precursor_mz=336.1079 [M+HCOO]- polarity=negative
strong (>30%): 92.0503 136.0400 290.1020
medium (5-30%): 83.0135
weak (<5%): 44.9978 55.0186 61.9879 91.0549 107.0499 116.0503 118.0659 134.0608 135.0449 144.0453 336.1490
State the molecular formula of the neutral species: C15H17NO5. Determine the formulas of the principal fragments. 290.1020 C15H16NO5-, 136.0400 C7H6NO2-, 92.0503 C6H6N-. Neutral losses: CH2O2 (formic acid from the adduct) to 290.1020. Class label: Benzene and substituted derivatives / Benzoic acids and derivatives. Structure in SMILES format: CC=CC(O)C1OC(=O)CC1Nc1ccc(C(=O)O)cc1. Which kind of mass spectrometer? Orbitrap ID-X. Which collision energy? merged NCE 15/20/60.
